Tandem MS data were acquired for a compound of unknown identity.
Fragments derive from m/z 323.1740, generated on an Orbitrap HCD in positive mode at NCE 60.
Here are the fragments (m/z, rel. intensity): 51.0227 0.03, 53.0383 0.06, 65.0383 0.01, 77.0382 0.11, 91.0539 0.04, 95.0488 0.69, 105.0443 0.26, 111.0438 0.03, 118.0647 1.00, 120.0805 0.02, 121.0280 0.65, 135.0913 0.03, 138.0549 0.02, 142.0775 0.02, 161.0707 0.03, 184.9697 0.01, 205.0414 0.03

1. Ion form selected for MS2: [M+H]+
2. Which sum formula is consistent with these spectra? C20H22N2O2
3. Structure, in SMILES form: CC(=NNC(=O)c1ccc(OC2CCCC2)cc1)c1ccccc1
